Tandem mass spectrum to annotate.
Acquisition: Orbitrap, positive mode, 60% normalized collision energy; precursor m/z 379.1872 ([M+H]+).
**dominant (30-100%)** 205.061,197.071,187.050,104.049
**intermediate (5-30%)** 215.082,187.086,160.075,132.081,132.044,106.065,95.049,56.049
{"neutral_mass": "378.1804", "precursor_ion": "C20H23N6O2+", "fragments": "197.071 C12H9N2O+, 187.086 C11H11N2O+, 187.050 C10H7N2O2+", "formula": "C20H22N6O2", "rdbe": "13", "groups": "amide, aniline nitrogen, benzene ring, piperazine, pyrazole, pyrimidine", "smiles": "c1ccc(-n2cc(OCC)c(C(=O)N3CCN(c4ncccn4)CC3)n2)cc1"}
